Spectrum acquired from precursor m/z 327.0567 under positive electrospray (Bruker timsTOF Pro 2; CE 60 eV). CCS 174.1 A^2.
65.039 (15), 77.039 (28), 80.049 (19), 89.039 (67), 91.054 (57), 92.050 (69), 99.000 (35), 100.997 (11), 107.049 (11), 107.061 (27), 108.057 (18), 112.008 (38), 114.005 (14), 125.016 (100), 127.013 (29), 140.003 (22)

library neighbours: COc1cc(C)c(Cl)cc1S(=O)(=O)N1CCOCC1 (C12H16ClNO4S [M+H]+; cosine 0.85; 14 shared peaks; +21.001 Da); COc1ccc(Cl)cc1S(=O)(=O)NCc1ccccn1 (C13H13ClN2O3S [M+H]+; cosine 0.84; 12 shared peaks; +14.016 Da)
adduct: [M+H]+
formula: C14H15ClN2O3S
smiles: COc1cc(C)c(Cl)cc1S(=O)(=O)NCc1ccccn1
